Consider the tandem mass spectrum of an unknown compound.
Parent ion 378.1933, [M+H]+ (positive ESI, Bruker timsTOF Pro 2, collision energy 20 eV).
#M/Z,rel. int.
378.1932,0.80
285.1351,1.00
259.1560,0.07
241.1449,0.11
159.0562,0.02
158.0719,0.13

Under [M+H]+, neutral M equals 378.1933 - 1.0073 = 377.1860 Da.
Of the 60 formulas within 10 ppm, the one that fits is C21H23N5O2 (+2.2 ppm, RDBE 13).
Top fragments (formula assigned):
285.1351 C15H17N4O2+, loss of C6H7N
259.1560 C14H19N4O+, loss of C7H5NO
241.1449 C14H17N4+, loss of C7H7NO2
158.0719 C9H8N3+, loss of C12H16N2O2
Each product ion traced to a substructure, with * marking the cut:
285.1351 *C(=O)N1CCC(NC(=O)c2cn3ccc(C)cc3n2)CC1
259.1560 *N1CCC(NC(=O)c2cn3ccc(C)cc3n2)CC1
The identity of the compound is Cc1ccn2cc(C(=O)NC3CCN(C(=O)Nc4ccccc4)CC3)nc2c1, formula C21H23N5O2.
Other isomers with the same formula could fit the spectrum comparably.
